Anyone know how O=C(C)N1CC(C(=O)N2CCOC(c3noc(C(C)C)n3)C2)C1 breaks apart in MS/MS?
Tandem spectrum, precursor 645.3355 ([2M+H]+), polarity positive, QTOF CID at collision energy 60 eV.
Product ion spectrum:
[MZ 210.126; abundance 100 / MZ 182.093; abundance 45; ann C8H12N3O2+ / MZ 140.071; abundance 10; ann C7H10NO2+ / MZ 198.124; abundance 9; ann C9H16N3O2+ / MZ 194.096; abundance 8 / MZ 194.092; abundance 7; ann C9H12N3O2+ / MZ 128.082; abundance 7; ann C5H10N3O+ / MZ 252.135; abundance 6; ann C12H18N3O3+ / MZ 86.063; abundance 5 / MZ 212.102; abundance 5; ann C9H14N3O3+ / MZ 98.061; abundance 4; ann C5H8NO+ / MZ 140.081; abundance 4; ann C6H10N3O+]
